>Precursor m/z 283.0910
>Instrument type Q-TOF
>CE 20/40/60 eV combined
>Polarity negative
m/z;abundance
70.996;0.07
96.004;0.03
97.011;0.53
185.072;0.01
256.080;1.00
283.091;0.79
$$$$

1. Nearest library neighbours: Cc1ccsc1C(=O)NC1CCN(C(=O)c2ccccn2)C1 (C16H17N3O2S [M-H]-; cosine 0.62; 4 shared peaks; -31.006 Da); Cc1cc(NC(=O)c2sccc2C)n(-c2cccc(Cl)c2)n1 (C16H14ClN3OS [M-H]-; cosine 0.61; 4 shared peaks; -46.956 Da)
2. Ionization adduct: [M-H]-
3. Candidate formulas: C16H16N2OS (-0.2 ppm), C15H21ClOS (-6.6 ppm), C10H21ClN2O3S (+7.5 ppm); 31 CHNOPSFCl formulas within 10 ppm
4. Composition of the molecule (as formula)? C16H16N2OS
5. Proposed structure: s1ccc(C)c1C(=O)Nc1ccc(C(C)(C)C#N)cc1
6. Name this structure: N-[4-(1-cyano-1-methylethyl)phenyl]-3-methylthiophene-2-carboxamide
